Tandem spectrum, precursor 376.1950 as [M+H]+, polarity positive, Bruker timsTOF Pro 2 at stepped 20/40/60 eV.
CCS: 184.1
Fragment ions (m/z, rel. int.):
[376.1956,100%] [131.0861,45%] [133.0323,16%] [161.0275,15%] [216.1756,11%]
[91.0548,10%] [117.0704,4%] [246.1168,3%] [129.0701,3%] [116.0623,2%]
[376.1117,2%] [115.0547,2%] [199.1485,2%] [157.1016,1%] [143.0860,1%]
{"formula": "C21H29NO3S", "rdbe": "8", "groups": "amide, sulfone, benzene ring, pyrrolidine", "smiles": "O=C(C1CCS(=O)(=O)CC1)N1CCCC1CC1CCCc2ccccc21"}
